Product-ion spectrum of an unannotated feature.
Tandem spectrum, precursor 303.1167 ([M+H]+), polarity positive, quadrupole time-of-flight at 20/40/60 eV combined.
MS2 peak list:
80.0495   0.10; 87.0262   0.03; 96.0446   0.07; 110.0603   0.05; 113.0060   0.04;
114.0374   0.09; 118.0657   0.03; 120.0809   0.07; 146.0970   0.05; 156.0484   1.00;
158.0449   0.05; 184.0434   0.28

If [M+H]+ is correct, the neutral compound is 303.1167 - 1.0073 = 302.1094 Da.
Only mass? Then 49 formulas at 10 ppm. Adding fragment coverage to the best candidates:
C7H20FN6O2PS +1.4 ppm, 100%
C16H18N2O2S +1.7 ppm, 97%
C13H19FN2O3S -2.0 ppm, 97%
C9H15FN8OS +6.8 ppm, 82%
Equal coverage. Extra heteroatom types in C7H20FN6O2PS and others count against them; C16H18N2O2S stands (+1.7 ppm, RDBE 9).
Diagnostic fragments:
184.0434 C8H10NO2S+, loss of C8H9N
156.0484 C7H10NOS+, loss of C9H9NO
120.0809 C8H10N+, loss of C8H9NO2S
114.0374 C5H8NS+, loss of C11H11NO2
80.0495 C5H6N+, loss of C11H13NO2S
The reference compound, CC(SCc1cc(C)on1)C(=O)N1CCc2ccccc21, has the formula C16H18N2O2S.
